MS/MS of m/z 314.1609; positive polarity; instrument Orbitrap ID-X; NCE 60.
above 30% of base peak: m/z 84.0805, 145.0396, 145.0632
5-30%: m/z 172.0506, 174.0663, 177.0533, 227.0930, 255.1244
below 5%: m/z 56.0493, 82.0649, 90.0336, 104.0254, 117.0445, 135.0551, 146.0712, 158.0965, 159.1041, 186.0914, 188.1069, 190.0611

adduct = [M+H]+
formula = C16H19N5O2
fragments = 255.1244 C14H15N4O+; 174.0663 C9H8N3O+; 172.0506 C9H6N3O+; 145.0632 C8H7N3+; 84.0805 C5H10N+
diagnostic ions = 84.0805 = tetrahydropyridinium (piperidine type)
smiles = CNC(=O)C1CCCCN1C(=O)c1ccc(-n2cnnc2)cc1
